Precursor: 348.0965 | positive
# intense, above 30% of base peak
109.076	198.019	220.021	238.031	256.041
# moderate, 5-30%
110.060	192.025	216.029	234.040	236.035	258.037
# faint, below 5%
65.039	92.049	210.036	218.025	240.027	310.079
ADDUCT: [M+H]+
FORMULA: C17H12F3N3O2
RDBE: 12
SMILES: N(C(=O)c1c[nH]c2c(C(F)(F)F)cccc2c1=O)c1cc(C)ccn1
INSTRUMENT: Orbitrap ID-X
COLLISION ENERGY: NCE 60%
